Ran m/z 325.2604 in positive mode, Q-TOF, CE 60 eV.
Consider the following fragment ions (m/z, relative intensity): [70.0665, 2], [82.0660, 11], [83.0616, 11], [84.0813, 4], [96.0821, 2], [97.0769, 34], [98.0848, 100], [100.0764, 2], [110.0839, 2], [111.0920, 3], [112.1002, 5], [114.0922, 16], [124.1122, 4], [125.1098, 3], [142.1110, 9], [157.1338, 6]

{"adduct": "[M+H]+", "precursor_ion": "C17H33N4O2+", "formula": "C17H32N4O2", "rdbe": "4", "groups": "amide; methoxy; tertiary amine; piperidine; piperazine", "smiles": "COCCN1CCN(CC(=O)NC2CCN(C3CC3)CC2)CC1"}
